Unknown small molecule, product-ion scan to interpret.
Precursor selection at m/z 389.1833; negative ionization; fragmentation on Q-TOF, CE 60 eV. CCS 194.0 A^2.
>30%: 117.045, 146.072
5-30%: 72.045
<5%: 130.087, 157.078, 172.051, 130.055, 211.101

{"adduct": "[M+HCOO]-", "formula": "C18H24N4O3", "smiles": "O=C(NCc1nc2ccccc2n1C1CC1)NCC1(O)CCOCC1", "name": "3-[(1-cyclopropyl-1H-1,3-benzodiazol-2-yl)methyl]-1-[(4-hydroxyoxan-4-yl)methyl]urea"}
